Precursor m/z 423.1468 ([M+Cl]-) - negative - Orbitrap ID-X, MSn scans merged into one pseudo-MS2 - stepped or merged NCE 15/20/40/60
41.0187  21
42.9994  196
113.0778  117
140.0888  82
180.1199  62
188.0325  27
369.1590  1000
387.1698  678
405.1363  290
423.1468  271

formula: C17H24BF3N2O4
precursor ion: C17H24BClF3N2O4-
fragments: 387.1698 C17H23BF3N2O4-; 369.1590 C17H21BF3N2O3-; 180.1199 C9H15BNO2-; 140.0888 C6H11BNO2-; 113.0778 C5H10BO2-; 42.9994 BO2-
groups: amide; benzene ring; trifluoromethyl
smiles: CC(C)CC(NC(=O)C(C)(C)NC(=O)c1ccccc1C(F)(F)F)B(O)O
